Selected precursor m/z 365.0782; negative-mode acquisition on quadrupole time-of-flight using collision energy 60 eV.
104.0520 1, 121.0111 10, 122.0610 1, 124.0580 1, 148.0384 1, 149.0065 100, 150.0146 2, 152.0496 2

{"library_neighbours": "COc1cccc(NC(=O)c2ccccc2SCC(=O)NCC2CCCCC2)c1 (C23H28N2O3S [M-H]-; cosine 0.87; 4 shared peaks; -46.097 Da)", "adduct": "[M-H]-", "formula": "C17H16F2N2O3S", "precursor_ion": "C17H15F2N2O3S-", "smiles": "C(N)(=O)CSc1ccccc1C(=O)Nc1ccc(C)c(OC(F)F)c1"}
